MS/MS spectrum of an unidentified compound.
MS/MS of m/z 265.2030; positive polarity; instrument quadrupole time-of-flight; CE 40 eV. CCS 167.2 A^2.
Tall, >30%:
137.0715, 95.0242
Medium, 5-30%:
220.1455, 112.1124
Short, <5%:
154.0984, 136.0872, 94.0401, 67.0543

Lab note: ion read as [M+H]+, so M = 265.2030 - 1.0073 = 264.1957 Da.
Mass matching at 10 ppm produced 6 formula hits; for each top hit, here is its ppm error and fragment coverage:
C11H25FN4O2 -1.6 ppm, 6%
C14H24N4O +2.7 ppm, 100%
C12H29N2O2P -3.6 ppm, 9%
C7H21FN10 +8.5 ppm, 59%
The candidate C14H24N4O wins on explained fragment intensity; error +2.7 ppm, RDBE 5.
The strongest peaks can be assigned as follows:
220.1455 C12H18N3O+, loss of dimethylamine or ethylamine (C2H7N)
137.0715 C7H9N2O+, loss of C7H16N2
112.1124 C7H14N+, loss of C7H11N3O
95.0242 C4H3N2O+, loss of C10H22N2
Cleavage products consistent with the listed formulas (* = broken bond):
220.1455 *C1CCCC1NC(=O)c1ccn(C(C)C)n1
137.0715 *C(=O)c1ccn(C(C)C)n1
112.1124 *C1CCCC1N(C)C
95.0242 *C(=O)c1ccn(*)n1
Solution: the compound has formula C14H24N4O and SMILES CC(C)n1ccc(C(=O)NC2CCCC2N(C)C)n1.
